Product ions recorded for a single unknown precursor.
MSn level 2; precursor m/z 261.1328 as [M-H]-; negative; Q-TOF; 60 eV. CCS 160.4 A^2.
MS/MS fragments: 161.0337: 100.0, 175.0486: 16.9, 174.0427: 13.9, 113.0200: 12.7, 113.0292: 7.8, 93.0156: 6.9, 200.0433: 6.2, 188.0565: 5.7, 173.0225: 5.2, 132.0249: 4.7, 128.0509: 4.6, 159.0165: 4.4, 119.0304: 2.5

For [M-H]- the neutral molecule weighs 261.1328 + 1.0073 = 262.1401.
Formula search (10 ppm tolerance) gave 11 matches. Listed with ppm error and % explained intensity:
C9H14N10 -0.8 ppm, 66%
C11H17F3N4 -1.7 ppm, 84%
C8H18F4N4O -6.1 ppm, 67%
On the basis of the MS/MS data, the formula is C11H17F3N4 (-1.7 ppm; 4 rings and double bonds).
Working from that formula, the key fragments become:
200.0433 C8H5F3N3-, loss of C3H11N
188.0565 C8H7F3N2-, loss of C3H9N2
175.0486 C7H6F3N2-, loss of C4H10N2
174.0427 C7H5F3N2-, loss of C4H11N2
161.0337 C6H4F3N2-, loss of C5H12N2
So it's NCCN1CCCC(c2cc(C(F)(F)F)[nH]n2)C1, which fits C11H17F3N4.
